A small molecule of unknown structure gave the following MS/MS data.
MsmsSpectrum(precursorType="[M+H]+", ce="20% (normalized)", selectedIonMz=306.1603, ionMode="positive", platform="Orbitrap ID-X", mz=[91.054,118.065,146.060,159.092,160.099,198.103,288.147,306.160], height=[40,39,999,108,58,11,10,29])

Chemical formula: C19H19N3O
Give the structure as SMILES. COc1ccccc1C(C#N)N1N=C(C)CC1c1ccccc1
